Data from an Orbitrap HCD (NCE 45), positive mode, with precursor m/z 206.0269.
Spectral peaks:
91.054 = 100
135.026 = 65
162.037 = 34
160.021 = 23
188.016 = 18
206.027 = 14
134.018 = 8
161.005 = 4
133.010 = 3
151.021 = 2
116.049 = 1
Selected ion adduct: [M+H]+
Top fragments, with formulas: 188.016 C10H6NOS+, 162.037 C9H8NS+, 160.021 C9H6NS+
Can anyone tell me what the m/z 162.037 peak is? C9H8NS+
Which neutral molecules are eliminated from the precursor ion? H2O (water) to 188.016, CO2 (carbon dioxide) to 162.037, CH2O2 (formic acid (or H2O + CO)) to 160.021
Best-fit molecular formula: C10H7NO2S
In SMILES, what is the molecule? c1scnc1-c1cccc(C(=O)O)c1
Best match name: 3-(1,3-thiazol-4-yl)benzoic acid
